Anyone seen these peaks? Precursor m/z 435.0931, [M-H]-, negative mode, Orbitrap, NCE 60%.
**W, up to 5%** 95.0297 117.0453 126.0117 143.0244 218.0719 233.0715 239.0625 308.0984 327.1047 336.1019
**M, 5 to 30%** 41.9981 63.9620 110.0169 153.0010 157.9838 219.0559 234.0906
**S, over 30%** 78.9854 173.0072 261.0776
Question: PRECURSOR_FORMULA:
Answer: C22H16FN4O3S-
Question: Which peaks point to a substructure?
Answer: 41.9981 = cyanate
Question: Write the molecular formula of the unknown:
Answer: C22H17FN4O3S
Question: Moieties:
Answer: amide, benzene ring, aryl fluoride
Question: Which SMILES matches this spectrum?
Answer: CS(=O)(=O)c1ccc(F)c(C(=O)Nc2ccc(-c3nc(-c4ccccc4)n[nH]3)cc2)c1
